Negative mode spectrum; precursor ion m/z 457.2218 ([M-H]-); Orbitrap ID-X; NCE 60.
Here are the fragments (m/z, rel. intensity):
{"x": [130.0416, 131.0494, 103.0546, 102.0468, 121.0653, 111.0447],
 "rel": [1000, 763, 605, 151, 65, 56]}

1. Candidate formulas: C15H36ClN8O4P (+1.1 ppm), C13H32FN10O5P (+2.6 ppm), C26H34O7 (-3.0 ppm); 74 CHNOPSFCl formulas within 5 ppm
2. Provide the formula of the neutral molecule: C26H34O7
3. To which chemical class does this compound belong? Lipids and lipid-like molecules > Fatty Acyls > Fatty acids and conjugates
4. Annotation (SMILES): COC1C(OC(=O)C=CC=CC=CC=CC(=O)O)CCC2(CO2)C1C1(C)OC1CC=C(C)C
5. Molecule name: fumagillin
6. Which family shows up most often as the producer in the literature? Trichocomaceae
